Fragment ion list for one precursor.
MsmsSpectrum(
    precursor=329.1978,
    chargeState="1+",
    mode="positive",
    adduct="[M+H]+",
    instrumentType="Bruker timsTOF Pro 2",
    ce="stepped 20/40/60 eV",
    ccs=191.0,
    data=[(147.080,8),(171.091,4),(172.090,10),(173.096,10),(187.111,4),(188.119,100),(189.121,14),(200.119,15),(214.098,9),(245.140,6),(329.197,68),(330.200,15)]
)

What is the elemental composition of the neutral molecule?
C18H24N4O2
Proposed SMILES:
Cn1c(C2CC2)nc2cc(NC(=O)CNC(=O)C(C)(C)C)ccc21
